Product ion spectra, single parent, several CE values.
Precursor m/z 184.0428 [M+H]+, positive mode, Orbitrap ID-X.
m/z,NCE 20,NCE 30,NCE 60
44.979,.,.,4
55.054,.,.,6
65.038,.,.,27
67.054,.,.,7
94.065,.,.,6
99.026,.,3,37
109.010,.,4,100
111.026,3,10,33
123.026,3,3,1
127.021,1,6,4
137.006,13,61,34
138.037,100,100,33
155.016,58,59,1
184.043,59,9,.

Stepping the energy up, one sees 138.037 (C7H8NS+) lose its lead to 109.010 (C6H5S+).
Q: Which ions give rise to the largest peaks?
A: 155.016 C7H7O2S+, 138.037 C7H8NS+, 137.006 C7H5OS+, 111.026 C6H7S+, 109.010 C6H5S+, 99.026 C5H7S+
Q: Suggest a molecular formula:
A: C8H9NO2S
Q: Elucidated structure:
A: O=C(O)C1NCCc2sccc21
